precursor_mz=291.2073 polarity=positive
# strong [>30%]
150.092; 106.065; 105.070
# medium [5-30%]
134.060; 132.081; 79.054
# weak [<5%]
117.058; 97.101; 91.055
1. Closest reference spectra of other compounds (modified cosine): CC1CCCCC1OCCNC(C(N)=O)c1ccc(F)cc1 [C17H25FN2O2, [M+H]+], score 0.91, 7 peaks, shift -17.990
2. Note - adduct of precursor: [M+H]+
3. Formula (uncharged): C17H26N2O2
4. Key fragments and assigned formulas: 150.092 C9H12NO+; 134.060 C8H8NO+; 132.081 C9H10N+; 106.065 C7H8N+; 105.070 C8H9+
5. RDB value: 6
6. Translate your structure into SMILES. NC(=O)C(NCCOC1CCCCCC1)c1ccccc1
7. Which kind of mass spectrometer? Bruker timsTOF Pro 2
8. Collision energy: 40 eV
9. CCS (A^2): 174.1
